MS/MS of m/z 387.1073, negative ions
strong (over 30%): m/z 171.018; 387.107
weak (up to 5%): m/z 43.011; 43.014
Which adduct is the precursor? [M-H]-. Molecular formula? C19H15F3N4O2. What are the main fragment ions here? 171.018 C7H2F3N2-. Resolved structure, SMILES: N#Cc1cc(C(=O)Nc2cccc(CN3CCCC3=O)c2)cnc1C(F)(F)F. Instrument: Orbitrap ID-X. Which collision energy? NCE 20.
